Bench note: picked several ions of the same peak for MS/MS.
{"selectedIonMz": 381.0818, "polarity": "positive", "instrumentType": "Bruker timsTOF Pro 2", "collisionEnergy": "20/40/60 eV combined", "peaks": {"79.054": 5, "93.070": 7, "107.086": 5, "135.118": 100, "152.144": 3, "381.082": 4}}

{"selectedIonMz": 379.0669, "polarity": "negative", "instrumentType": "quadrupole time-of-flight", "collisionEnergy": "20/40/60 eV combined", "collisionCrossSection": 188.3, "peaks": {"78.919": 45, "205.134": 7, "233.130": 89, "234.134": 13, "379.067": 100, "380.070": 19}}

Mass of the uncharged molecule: 380.0745 from 381.0818 as [M+H]+, 380.0742 from 379.0669 as [M-H]-.
What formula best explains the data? C17H21BrN2O3. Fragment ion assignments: from the [M-H]- precursor, 233.130 C13H17N2O2-, 205.134 C12H17N2O-, 78.919 Br-. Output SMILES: C(NC(=O)c1ccc(Br)o1)C(=O)NC12CC3CC(CC(C3)C1)C2.
